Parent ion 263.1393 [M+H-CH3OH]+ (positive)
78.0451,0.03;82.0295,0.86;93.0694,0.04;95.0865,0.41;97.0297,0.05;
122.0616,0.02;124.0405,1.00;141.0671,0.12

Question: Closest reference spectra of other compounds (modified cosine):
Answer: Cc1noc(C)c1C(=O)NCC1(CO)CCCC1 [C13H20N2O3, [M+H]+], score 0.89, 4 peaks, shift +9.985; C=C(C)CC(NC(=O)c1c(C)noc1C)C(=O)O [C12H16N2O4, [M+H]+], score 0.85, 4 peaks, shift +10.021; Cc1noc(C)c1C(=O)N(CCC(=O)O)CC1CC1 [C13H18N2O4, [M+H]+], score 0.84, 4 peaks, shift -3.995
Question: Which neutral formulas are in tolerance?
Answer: C15H22N2O4 (+1.0 ppm), C8H22N8O2S (-1.4 ppm), C12H23FN2O5 (-2.9 ppm), C14H25F2O2P (+7.5 ppm); 21 CHNOPSFCl formulas within 10 ppm
Question: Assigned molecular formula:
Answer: C15H22N2O4
Question: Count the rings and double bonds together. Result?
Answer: 6
Question: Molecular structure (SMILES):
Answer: COC(=O)C1(CNC(=O)c2c(C)noc2C)CCCCC1
Question: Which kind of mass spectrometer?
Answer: Bruker timsTOF Pro 2
Question: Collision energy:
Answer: 40 eV
Question: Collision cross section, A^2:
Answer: 169.4
